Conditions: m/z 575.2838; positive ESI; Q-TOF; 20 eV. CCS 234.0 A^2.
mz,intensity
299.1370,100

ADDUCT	[2M+Na]+
FORMULA	C15H20N2O3
FRAGMENTS	299.1370 C15H20N2NaO3+
